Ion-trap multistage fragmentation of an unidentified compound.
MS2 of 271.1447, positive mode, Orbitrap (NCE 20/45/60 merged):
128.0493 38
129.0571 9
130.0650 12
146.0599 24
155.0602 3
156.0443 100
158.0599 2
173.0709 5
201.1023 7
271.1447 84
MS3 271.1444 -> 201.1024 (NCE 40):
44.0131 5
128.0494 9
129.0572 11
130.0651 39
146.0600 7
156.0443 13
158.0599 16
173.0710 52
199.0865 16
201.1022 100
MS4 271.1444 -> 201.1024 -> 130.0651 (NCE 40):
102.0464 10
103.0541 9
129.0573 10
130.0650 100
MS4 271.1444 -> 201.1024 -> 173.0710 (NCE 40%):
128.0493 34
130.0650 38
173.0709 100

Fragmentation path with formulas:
C16H19N2O2+ -(C4H6O)-> C12H13N2O+ -(C3H5NO)-> C9H8N+
C16H19N2O2+ -(C4H6O)-> C12H13N2O+ -(C2H4)-> C10H9N2O+
1. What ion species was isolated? [M+H]+
2. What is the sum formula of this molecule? C16H18N2O2
3. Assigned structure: CCN(C(=O)c1ccc2cccnc2c1)C1CCOC1
